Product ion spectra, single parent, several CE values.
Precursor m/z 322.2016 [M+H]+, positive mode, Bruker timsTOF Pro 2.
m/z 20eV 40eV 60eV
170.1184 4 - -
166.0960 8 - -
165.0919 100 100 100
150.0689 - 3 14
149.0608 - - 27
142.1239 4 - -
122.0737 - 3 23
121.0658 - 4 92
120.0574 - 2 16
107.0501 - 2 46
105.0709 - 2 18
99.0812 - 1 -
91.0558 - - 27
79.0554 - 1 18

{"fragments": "165.0919 C10H13O2+; 150.0689 C9H10O2+; 149.0608 C9H9O2+; 122.0737 C8H10O+; 121.0658 C8H9O+; 120.0574 C8H8O+; 107.0501 C7H7O+; 105.0709 C8H9+", "formula": "C18H27NO4", "smiles": "COc1cc(C)c(CN(C)C(=O)C2(O)CCCCC2)cc1OC"}
